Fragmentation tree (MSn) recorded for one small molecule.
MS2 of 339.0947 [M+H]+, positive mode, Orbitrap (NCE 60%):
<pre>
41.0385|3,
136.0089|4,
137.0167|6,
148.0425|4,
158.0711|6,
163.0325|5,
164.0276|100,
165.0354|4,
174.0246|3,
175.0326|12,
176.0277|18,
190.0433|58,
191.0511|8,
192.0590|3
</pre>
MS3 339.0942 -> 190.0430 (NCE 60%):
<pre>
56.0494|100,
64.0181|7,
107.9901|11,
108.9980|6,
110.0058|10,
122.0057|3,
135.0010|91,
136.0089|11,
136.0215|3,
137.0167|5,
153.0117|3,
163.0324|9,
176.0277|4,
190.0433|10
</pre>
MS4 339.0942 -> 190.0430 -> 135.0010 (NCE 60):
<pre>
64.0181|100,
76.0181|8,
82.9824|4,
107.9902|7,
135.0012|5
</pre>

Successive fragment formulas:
C14H19N4O2S2+ -(C5H11NO2S)-> C9H8N3S+ -(C3H5N)-> C6H3N2S+
- Composition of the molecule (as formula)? C14H18N4O2S2
- Give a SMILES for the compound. CN(CC1CN(c2ncnc3ccsc23)C1)S(=O)(=O)C1CC1
